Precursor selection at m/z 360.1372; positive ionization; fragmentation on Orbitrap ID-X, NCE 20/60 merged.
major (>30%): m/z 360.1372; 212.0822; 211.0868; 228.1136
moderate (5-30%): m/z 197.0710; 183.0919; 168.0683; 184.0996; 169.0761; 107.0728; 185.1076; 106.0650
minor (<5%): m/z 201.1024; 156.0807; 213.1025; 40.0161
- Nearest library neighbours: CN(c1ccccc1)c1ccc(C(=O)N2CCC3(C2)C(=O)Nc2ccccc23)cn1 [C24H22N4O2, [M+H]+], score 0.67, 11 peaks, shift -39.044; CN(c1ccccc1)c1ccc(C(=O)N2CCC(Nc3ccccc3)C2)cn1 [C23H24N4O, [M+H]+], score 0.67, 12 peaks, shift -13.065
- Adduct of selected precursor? [M+H]+
- Formulas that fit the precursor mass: C18H21N3O3S (-1.2 ppm), C11H27ClN5O2PS (-3.4 ppm), C9H20F2N7O4P (+4.7 ppm); 40 CHNOPSFCl formulas within 5 ppm
- Based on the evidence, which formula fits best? C18H21N3O3S
- Which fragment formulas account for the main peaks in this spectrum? 228.1136 C13H14N3O+, 212.0822 C12H10N3O+, 211.0868 C13H11N2O+, 197.0710 C12H9N2O+, 185.1076 C12H13N2+, 183.0919 C12H11N2+, 169.0761 C11H9N2+, 107.0728 C7H9N+
- Predicted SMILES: C(=O)(NC1CCS(=O)(=O)CC1)c1ccc(N(C)c2ccccc2)nc1
